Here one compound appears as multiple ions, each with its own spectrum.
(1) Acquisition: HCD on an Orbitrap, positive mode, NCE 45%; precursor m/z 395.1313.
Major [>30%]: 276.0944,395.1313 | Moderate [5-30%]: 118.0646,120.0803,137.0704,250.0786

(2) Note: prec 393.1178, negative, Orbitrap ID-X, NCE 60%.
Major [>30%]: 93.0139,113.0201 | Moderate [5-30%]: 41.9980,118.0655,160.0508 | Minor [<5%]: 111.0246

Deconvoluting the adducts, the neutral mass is 394.1240 from 395.1313 as [M+H]+; 394.1251 from 393.1178 as [M-H]-.
1. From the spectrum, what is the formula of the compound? C21H16F2N4O2
2. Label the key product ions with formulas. from the [M+H]+ precursor, 276.0944 C14H12F2N3O+, 250.0786 C12H10F2N3O+, 120.0803 C8H10N+, 118.0646 C8H8N+
3. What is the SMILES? O=C(Nc1ccc(N2CCN(c3ccccc3)C2=O)nc1)c1cc(F)cc(F)c1
4. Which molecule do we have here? 3,5-DIFLUORO-N-[6-(2-OXO-3-PHENYLIMIDAZOLIDIN-1-YL)PYRIDIN-3-YL]BENZAMIDE
